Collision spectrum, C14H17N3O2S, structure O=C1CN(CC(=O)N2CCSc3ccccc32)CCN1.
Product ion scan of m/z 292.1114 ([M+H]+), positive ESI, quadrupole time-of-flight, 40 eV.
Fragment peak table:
# tall [> 30 %]
113.072 [C5H9N2O+] 85.077 [C4H9N2+]
# medium [5–30 %]
164.053 [C9H10NS+]
# short [≤ 5 %]
190.033 [C10H8NOS+] 136.022 [C7H6NS+]
